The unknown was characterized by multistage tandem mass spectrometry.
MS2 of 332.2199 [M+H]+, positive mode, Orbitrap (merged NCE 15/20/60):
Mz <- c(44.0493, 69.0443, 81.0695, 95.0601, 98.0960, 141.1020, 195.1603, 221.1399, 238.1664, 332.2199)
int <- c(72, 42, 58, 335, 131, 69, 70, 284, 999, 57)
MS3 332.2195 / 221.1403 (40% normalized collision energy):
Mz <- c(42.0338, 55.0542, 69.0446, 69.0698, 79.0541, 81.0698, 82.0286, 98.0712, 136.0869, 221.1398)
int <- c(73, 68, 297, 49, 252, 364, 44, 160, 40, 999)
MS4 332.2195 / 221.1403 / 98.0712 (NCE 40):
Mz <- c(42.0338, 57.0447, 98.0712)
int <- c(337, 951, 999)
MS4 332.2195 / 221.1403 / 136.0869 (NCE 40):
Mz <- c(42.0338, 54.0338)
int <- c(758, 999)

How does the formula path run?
C16H26N7O+, minus C5H9N3 gives C11H17N4O+, minus C7H9NO gives C4H8N3+
C16H26N7O+, minus C5H9N3 gives C11H17N4O+, minus C4H7NO gives C7H10N3+
Question: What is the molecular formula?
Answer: C16H25N7O
Question: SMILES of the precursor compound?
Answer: Cc1nc(C)n(CC2CCCN(C(=O)NC(C)c3cn[nH]c3)C2)n1
